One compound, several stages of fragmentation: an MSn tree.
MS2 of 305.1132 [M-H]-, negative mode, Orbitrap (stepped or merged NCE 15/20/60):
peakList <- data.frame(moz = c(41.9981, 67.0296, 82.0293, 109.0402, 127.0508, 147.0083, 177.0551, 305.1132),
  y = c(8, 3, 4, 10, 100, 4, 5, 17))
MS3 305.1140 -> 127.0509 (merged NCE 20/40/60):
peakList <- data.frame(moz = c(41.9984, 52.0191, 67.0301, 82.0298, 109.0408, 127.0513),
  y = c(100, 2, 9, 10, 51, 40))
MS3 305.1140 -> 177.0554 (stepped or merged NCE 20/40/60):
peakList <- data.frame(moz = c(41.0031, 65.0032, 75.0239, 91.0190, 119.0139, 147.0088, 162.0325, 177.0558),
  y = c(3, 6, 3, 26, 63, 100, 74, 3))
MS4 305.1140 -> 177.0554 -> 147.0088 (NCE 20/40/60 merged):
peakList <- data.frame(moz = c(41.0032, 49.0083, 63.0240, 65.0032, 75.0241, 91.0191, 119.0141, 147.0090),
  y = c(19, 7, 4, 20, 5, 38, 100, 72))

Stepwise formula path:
C15H17N2O5- -(C10H10O3)-> C5H7N2O2-
C15H17N2O5- -(C5H8N2O2)-> C10H9O3- -(C2H6)-> C8H3O3-
formula: C15H18N2O5
smiles: COc1ccc(CC(=O)NC2CCC(=O)NC2=O)cc1OC
